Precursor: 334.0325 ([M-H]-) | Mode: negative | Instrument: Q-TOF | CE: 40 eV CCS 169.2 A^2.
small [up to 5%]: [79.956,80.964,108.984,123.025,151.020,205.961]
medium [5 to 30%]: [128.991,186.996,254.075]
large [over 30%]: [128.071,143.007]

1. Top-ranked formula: C13H15ClFNO4S
2. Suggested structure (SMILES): O=C(O)C1CCCCN1S(=O)(=O)Cc1ccc(Cl)c(F)c1
